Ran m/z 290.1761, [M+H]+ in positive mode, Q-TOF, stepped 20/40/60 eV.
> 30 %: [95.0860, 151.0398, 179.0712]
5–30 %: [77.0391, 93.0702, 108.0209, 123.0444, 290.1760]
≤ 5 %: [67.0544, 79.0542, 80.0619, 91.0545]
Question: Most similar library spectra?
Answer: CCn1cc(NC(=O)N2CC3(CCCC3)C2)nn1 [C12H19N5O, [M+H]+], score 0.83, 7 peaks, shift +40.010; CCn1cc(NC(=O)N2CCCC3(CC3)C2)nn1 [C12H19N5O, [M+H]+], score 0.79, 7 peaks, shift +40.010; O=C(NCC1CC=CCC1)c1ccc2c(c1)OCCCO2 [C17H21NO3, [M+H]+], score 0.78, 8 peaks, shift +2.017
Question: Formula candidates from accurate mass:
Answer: C17H23NO3 (+3.6 ppm), C7H21F2N7O3 (+4.9 ppm), C12H21F2N5O (-9.0 ppm); 12 CHNOPSFCl formulas within 10 ppm
Question: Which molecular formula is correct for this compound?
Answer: C17H23NO3
Question: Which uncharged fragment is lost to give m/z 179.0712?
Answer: C7H13N
Question: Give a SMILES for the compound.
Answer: CCOc1ccc(C(=O)NC(C2CC2)C2CC2)cc1OC
Question: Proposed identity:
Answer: N-(dicyclopropylmethyl)-4-ethoxy-3-methoxybenzamide
